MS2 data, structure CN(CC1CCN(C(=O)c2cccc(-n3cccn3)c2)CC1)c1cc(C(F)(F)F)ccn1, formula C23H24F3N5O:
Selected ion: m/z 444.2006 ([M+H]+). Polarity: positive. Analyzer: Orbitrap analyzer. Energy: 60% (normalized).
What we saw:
intense [> 30 %]: 143.0600	171.0550 | moderate [5–30 %]: 161.0706 | faint [≤ 5 %]: 116.0491	134.0597
